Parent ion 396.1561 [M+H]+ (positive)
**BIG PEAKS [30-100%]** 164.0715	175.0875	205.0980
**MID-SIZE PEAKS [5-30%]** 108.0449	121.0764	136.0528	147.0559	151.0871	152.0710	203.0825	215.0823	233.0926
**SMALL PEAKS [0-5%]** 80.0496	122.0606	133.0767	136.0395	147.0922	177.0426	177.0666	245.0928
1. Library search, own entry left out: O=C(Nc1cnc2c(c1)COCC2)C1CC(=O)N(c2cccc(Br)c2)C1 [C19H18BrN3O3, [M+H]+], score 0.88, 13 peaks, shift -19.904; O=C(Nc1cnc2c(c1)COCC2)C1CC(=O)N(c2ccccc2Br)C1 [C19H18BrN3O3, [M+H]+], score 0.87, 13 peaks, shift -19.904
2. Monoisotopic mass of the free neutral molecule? 395.1481
3. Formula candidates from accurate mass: C13H29Cl2F2N5S (-0.1 ppm), C21H21N3O5 (+1.8 ppm), C11H27F2N5O4S2 (+4.0 ppm), C21H30ClNS2 (-5.1 ppm), C16H30ClN3O2S2 (+5.1 ppm); 128 CHNOPSFCl formulas within 10 ppm
4. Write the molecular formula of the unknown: C21H21N3O5
5. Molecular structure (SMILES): O=C(Nc1cnc2c(c1)COCC2)C1CC(=O)N(c2ccc3c(c2)OCCO3)C1
6. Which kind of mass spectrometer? Bruker timsTOF Pro 2
7. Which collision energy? 60 eV
8. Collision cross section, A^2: 201.2
